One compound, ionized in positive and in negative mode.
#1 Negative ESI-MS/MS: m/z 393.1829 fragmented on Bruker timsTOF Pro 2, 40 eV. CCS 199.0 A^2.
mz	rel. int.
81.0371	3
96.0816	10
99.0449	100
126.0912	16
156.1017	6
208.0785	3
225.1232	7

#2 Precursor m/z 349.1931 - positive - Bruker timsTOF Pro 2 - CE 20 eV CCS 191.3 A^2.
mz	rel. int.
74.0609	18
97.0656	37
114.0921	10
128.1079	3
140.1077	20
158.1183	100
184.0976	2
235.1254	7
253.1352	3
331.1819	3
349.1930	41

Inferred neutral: 348.1847 from 393.1829 as [M+HCOO]-, 348.1858 from 349.1931 as [M+H]+
Which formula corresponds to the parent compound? C19H25FN2O3
Can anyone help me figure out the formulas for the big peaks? from the [M+HCOO]- precursor, 225.1232 C11H17N2O3-, 156.1017 C8H14NO2-, 126.0912 C7H12NO-, 99.0449 C5H7O2-, 96.0816 C6H10N-
Report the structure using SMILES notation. CC1OCCC12CN(C(=O)NC1CC(c3cccc(F)c3)C1)CCO2
